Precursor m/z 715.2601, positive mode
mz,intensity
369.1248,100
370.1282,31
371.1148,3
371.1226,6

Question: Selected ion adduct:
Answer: [2M+Na]+
Question: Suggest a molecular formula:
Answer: C18H22N2O3S
Question: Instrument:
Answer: Bruker timsTOF Pro 2
Question: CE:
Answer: 20 eV
Question: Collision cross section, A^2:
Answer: 264.2
